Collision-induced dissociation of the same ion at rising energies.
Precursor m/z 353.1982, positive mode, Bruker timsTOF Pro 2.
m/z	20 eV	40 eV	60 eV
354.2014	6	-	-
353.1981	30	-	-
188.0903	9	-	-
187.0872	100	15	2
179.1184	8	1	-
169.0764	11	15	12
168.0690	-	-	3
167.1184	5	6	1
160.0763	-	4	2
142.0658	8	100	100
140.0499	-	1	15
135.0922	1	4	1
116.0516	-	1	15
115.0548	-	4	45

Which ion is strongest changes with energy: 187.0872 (C11H11N2O+) at the low end, 142.0658 (C10H8N+) at the high end.
1. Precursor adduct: [M+H]+
2. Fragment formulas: 187.0872 C11H11N2O+; 169.0764 C11H9N2+; 142.0658 C10H8N+; 140.0499 C10H6N+; 116.0516 C8H6N+
3. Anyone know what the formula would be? C20H24N4O2
4. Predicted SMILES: Cn1cc(C2OCCCC2CNc2nc3ccccc3cc2CO)cn1
